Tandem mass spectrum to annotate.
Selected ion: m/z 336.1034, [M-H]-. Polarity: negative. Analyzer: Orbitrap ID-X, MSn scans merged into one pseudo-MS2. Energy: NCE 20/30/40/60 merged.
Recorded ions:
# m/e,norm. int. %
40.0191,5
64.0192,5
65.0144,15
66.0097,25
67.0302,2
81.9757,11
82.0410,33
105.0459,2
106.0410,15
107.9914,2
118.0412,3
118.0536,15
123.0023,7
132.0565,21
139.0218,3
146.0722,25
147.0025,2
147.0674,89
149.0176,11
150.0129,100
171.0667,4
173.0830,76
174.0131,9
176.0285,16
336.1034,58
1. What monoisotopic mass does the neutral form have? 337.1110
2. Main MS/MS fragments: 173.0830 C9H9N4-; 150.0129 C6H4N3S-; 147.0674 C7H7N4-
3. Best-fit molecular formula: C16H15N7S
4. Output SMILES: Cc1cc(NC2CN(c3ncnc4ccsc34)C2)n2nccc2n1
